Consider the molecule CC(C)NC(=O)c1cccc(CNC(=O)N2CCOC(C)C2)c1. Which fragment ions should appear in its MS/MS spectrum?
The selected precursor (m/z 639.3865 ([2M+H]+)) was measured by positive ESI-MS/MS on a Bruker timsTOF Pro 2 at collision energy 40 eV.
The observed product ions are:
MZ:
102.092 219.114 261.124 320.198
Height:
100.0 49.5 23.1 36.6
annotation:
[C5H12NO+] [C12H15N2O2+] [C14H17N2O3+] [C17H26N3O3+]
